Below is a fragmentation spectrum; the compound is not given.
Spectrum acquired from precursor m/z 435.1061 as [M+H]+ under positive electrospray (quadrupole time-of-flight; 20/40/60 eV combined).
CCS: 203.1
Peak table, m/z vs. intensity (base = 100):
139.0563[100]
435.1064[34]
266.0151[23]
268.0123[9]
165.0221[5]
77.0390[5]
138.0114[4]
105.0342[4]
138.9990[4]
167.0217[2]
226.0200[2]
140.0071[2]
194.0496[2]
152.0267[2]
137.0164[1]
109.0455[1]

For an [M+H]+ ion, the uncharged species has mass 435.1061 - 1.0073 = 434.0988 Da.
Taking C20H20ClFN4O2S from the 301 candidates at 10 ppm (+2.0 ppm error, RDBE 12).
The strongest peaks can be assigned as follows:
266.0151 C11H9ClN3OS+, loss of C9H12FNO
139.0563 C8H8FO+, loss of C12H13ClN4OS
77.0390 C6H5+, loss of C14H16ClFN4O2S; phenyl
Bond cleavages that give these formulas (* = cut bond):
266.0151 *C(=O)CSc1nnc(-c2ccccc2Cl)n1C
139.0563 *Cc1ccc(OC)c(F)c1
77.0390 *c1ccccc1*
Assigned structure COc1ccc(CN(C)C(=O)CSc2nnc(-c3ccccc3Cl)n2C)cc1F; molecular formula C20H20ClFN4O2S.
